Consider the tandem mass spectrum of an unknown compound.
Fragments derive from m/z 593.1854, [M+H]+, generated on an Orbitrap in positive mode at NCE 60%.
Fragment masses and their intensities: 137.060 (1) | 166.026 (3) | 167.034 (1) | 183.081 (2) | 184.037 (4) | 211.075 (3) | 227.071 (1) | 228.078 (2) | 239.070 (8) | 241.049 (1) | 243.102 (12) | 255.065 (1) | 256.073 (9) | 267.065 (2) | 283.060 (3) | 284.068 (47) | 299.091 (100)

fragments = 299.091 C17H15O5+, 284.068 C16H12O5+, 283.060 C16H11O5+, 256.073 C15H12O4+, 239.070 C15H11O3+, 184.037 C8H8O5+
formula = C28H32O14
smiles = COc1ccc(-c2coc3cc(OC4OC(COC5OCC(O)(CO)C5O)C(O)C(O)C4O)c(OC)cc3c2=O)cc1
main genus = Glycosmis
